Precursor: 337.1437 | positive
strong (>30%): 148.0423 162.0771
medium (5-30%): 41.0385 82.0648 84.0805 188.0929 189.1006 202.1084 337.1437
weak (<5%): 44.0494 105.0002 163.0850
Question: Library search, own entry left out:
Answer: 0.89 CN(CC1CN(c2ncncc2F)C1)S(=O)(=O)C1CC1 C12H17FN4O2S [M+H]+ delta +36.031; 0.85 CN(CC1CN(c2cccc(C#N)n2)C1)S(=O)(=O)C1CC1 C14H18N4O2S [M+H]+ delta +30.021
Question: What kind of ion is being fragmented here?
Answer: [M+H]+
Question: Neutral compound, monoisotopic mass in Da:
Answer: 336.1368
Question: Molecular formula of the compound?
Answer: C14H20N6O2S
Question: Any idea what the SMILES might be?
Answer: Cc1cc(N2CC(CN(C)S(=O)(=O)C3CC3)C2)n2ncnc2n1
Question: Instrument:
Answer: Orbitrap ID-X
Question: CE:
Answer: NCE 45
